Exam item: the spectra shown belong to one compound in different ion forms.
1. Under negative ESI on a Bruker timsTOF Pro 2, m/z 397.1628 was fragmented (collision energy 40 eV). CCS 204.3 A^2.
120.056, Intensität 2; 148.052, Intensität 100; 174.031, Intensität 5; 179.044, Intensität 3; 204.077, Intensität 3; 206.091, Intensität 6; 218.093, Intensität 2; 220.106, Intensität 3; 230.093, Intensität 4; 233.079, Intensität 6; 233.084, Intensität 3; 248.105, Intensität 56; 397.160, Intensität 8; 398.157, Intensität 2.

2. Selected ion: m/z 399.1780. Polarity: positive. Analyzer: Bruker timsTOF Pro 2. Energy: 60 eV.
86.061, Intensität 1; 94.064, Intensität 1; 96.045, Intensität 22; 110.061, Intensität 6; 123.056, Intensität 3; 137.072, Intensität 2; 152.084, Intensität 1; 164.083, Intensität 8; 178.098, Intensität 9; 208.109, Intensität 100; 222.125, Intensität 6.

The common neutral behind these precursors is 398.1701 from 397.1628 as [M-H]-, 398.1707 from 399.1780 as [M+H]+.
- Provide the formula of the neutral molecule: C19H22N6O4
- For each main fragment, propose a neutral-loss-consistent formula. from the [M+H]+ precursor, 222.125 C11H16N3O2+, 208.109 C10H14N3O2+, 178.098 C9H12N3O+, 164.083 C8H10N3O+, 123.056 C6H7N2O+
- Connectivity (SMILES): Cc1nc(N2CCOCC2)[nH]c(=O)c1CCC(=O)Nc1ccc2[nH]c(=O)[nH]c2c1
